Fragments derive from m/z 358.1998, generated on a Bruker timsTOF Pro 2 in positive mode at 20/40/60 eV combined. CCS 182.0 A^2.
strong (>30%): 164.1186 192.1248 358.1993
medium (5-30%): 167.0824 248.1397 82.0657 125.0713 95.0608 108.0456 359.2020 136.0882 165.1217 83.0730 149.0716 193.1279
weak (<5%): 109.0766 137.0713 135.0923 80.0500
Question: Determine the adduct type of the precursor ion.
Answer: [M+H]+
Question: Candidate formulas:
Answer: C17H23N7O2 (+3.4 ppm), C16H33ClFNO2S (+5.8 ppm), C15H33FNO3PS (+6.3 ppm), C14H24F5N5 (-7.5 ppm); 43 CHNOPSFCl formulas within 10 ppm
Question: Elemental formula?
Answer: C17H23N7O2
Question: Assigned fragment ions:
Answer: 192.1248 C9H14N5+; 167.0824 C8H11N2O2+; 164.1186 C9H14N3+
Question: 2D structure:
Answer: n1nc(CN2CCC(Oc3ccnc(CNC(C)=O)c3)C2)n(C2CC2)n1
